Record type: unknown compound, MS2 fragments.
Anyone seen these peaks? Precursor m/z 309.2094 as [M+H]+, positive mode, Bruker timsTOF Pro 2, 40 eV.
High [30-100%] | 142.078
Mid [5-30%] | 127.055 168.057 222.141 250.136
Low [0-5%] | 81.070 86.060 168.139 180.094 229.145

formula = C16H25FN4O
smiles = CCc1ncnc(NC2CCCC(C(=O)NC(C)C)C2)c1F
